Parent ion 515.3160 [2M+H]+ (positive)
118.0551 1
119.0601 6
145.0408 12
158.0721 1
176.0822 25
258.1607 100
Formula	C15H19N3O
Fragments	258.1607 C15H20N3O+, 176.0822 C9H10N3O+, 145.0408 C8H5N2O+
Smiles	CC(N(C)C(=O)c1ccc2[nH]cnc2c1)C1(C)CC1
Instrument	Bruker timsTOF Pro 2
Collision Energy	stepped 20/40/60 eV
Ccs	291.1
